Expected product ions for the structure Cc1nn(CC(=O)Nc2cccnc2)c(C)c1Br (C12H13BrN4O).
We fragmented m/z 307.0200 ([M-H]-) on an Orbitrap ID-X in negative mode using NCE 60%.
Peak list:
78.918 100
93.045 12
172.971 15
